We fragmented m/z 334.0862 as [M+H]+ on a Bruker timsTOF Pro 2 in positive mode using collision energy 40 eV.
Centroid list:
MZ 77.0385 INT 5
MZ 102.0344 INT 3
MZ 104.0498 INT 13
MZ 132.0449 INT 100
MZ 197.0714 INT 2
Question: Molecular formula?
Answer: C15H15N3O4S
Question: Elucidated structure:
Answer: CN(C)S(=O)(=O)c1ccc(=O)n(Cc2nc3ccccc3o2)c1
